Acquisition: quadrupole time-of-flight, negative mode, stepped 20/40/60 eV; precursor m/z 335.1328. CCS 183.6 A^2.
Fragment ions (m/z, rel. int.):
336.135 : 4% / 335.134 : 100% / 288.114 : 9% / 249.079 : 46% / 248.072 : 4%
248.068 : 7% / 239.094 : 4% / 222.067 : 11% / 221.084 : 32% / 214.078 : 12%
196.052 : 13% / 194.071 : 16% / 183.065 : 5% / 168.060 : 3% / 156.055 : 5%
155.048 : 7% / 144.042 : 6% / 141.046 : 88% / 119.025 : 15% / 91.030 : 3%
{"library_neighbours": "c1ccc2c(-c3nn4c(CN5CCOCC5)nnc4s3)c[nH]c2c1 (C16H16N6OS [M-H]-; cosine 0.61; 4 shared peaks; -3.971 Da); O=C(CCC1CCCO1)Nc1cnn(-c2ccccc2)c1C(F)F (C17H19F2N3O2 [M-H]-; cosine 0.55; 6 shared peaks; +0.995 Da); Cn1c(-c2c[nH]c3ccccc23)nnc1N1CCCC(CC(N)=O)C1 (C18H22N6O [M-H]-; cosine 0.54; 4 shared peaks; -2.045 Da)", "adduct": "[M-H]-", "formula": "C16H18F2N4O2", "fragments": "288.114 C15H15FN3O2-, 239.094 C13H11N4O-, 222.067 C13H8N3O-, 221.084 C10H10FN4O-, 196.052 C11H6N3O-, 156.055 C9H6N3-, 141.046 C9H5N2-", "smiles": "FC(F)c1c(NC(=O)N2CC(OCC)C2)cnn1-c1ccccc1", "name": "N-[5-(difluoromethyl)-1-phenyl-1H-pyrazol-4-yl]-3-ethoxyazetidine-1-carboxamide"}
